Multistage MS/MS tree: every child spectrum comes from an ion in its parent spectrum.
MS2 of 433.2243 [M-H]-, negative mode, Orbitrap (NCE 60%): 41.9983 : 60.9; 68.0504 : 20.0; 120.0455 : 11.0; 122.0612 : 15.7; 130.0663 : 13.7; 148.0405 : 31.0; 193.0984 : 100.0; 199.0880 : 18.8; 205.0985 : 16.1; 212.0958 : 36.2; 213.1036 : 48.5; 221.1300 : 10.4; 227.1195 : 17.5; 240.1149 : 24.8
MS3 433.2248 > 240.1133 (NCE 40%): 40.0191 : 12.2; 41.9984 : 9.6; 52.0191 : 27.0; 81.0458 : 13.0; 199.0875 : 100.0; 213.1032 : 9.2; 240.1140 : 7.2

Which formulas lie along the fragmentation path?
C25H29N4O3- -(C11H15NO2)-> C14H14N3O-
formula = C25H30N4O3
class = Organic acids and derivatives / Carboxylic acids and derivatives
smiles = COc1cccc(CNC(=O)CN2CCC3(CC2)N=C(c2ccc(C)c(C)c2)C(=O)N3)c1
